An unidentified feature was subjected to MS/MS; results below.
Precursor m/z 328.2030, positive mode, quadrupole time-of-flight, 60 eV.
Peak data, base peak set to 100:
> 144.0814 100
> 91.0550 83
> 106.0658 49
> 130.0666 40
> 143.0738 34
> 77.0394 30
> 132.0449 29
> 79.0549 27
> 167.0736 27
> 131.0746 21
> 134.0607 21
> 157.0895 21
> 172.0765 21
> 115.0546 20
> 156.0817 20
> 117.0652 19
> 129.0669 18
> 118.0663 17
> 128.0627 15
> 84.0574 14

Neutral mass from [M+H]+: 328.2030 - 1.0073 = 327.1957 Da.
Got 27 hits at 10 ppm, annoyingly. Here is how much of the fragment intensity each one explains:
C19H25N3O2 +3.2 ppm, 94%
C12H22FN9O +7.9 ppm, 91%
C24H25N -9.1 ppm, 77%
Parsimony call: C19H25N3O2 (+3.2 ppm, RDBE 9) beats C12H22FN9O, which covers the fragments equally but needs more heteroatom kinds.
Main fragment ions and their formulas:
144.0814 C10H10N+, loss of C9H16N2O2
143.0738 C10H9N+, loss of C9H17N2O2
132.0449 C8H6NO+, loss of C11H20N2O
130.0666 C9H8N+, loss of C10H18N2O2
106.0658 C7H8N+, loss of C12H18N2O2
91.0550 C7H7+, loss of C12H19N3O2; benzyl/tropylium
77.0394 C6H5+, loss of C13H21N3O2; phenyl
These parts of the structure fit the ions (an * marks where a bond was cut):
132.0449 *Cc1cccc(NC(*)=O)c1
106.0658 *Cc1cccc(N*)c1
91.0550 *Cc1cccc(*)c1
77.0394 *c1cccc(*)c1
Verdict: N-{3-[(3,5-dimethyl-1H-pyrazol-1-yl)methyl]phenyl}-1-(methoxymethyl)cyclobutane-1-carboxamide, formula C19H25N3O2, SMILES c1(Cn2nc(C)cc2C)cccc(NC(=O)C2(COC)CCC2)c1.
